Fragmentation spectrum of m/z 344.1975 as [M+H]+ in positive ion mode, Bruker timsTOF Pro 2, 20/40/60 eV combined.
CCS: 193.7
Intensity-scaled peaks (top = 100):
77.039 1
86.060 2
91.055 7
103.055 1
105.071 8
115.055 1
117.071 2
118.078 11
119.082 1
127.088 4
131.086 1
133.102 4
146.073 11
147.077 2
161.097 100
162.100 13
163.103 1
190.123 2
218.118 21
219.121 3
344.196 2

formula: C19H25N3O3
smiles: Cc1noc(C)c1N(C)C(=O)CNC(=O)c1ccc(C(C)(C)C)cc1
